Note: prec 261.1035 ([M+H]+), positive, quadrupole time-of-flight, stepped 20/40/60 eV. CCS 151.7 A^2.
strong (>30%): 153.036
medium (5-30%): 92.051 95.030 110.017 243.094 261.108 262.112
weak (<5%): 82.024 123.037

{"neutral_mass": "260.0961", "precursor_ion": "C14H14FN2O2+", "formula": "C14H13FN2O2", "smiles": "n1ccccc1CNC(=O)c1ccc(OC)cc1F"}
